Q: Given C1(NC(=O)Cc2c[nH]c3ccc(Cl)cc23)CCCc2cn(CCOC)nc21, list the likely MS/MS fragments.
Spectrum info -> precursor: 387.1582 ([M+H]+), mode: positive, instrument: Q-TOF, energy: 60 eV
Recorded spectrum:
77.0393:189[C6H5+] 79.0551:143 80.0503:69[C5H6N+] 93.0582:51[C6H7N+] 94.0659:268[C6H8N+] 103.0549:97 104.0502:75[C7H6N+] 106.0657:171[C7H8N+] 107.0609:49[C6H7N2+] 118.0658:93[C8H8N+] 119.0611:139[C7H7N2+] 120.0815:223[C8H10N+] 121.0765:999[C7H9N2+] 130.0656:83[C9H8N+] 131.0618:71 132.0688:190[C8H8N2+] 145.0766:90[C9H9N2+] 147.0922:845[C9H11N2+] 164.0268:111[C9H7ClN+] 179.1185:741[C10H15N2O+]
CCS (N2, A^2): 182.4
